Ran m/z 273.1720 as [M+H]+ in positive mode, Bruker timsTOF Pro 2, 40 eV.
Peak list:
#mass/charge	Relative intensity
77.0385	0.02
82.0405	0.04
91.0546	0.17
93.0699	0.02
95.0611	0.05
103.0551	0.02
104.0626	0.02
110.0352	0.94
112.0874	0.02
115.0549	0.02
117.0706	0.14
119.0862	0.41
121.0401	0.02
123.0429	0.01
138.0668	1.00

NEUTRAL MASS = 272.1637
PRECURSOR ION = C15H21N4O+
FRAGMENTS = 138.0668 C6H8N3O+, 119.0862 C9H11+, 110.0352 C4H4N3O+
DIAGNOSTIC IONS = 91.0546 = benzyl/tropylium
FORMULA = C15H20N4O
RDBE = 8
GROUPS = urea; benzene ring; pyrazole
SMILES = C(C)c1ccccc1CNC(=O)Nc1cnn(CC)c1
